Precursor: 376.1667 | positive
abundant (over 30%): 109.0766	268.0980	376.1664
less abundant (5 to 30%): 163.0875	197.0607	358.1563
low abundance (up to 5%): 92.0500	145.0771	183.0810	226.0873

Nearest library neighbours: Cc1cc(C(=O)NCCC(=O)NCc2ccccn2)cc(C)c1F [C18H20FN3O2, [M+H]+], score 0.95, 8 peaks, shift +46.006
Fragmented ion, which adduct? [M+H]+
What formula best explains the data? C22H21N3O3
Which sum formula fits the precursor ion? C22H22N3O3+
SMILES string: O=C(CCNC(=O)c1cccc(Oc2ccccc2)c1)NCc1ccccn1
Instrument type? Bruker timsTOF Pro 2
Energy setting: 20 eV
Collision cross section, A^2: 188.8
